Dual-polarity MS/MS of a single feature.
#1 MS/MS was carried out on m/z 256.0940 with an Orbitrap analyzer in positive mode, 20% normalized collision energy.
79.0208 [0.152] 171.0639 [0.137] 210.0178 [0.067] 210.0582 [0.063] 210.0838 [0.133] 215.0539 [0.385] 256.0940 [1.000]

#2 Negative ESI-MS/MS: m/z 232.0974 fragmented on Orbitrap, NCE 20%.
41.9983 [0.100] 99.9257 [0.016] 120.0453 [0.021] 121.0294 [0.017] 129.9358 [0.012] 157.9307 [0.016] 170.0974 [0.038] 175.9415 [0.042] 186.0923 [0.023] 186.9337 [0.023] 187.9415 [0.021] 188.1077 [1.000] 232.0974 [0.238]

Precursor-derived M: 233.1048 from 256.0940 as [M+Na]+, 233.1047 from 232.0974 as [M-H]-.
- Give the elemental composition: C13H15NO3
- Major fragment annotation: from the [M-H]- precursor, 188.1077 C12H14NO-, 170.0974 C12H12N-, 41.9983 CNO-
- What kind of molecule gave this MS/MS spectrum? Organic acids and derivatives / Carboxylic acids and derivatives
- Natural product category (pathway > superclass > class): Alkaloids; Pseudoalkaloids; Isoindole alkaloids
- SMILES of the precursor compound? CC(C)C(C(=O)O)N1Cc2ccccc2C1=O
- So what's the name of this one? (2R)-3-methyl-2-(1-oxo-2,3-dihydro-1H-isoindol-2-yl)butanoic acid
